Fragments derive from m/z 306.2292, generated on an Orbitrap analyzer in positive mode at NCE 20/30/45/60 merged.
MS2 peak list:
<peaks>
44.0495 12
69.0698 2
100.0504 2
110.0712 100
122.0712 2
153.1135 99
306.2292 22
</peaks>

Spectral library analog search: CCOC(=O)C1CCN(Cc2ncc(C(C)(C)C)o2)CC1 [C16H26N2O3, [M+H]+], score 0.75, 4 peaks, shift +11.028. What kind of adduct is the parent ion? [M+H]+. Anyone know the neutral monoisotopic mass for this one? 305.2216. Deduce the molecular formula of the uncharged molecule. C16H27N5O. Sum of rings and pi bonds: 6. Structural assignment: CN(Cc1nnc2n1CCC2)C(=O)NC1CCCCCCC1.
